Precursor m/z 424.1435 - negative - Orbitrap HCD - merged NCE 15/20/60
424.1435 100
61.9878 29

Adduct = [M+Cl]-
Formula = C23H23N3O3
Smiles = O=C1COCC(CC2CN(C(=O)Cn3ccc4ccccc43)c3ccccc32)N1
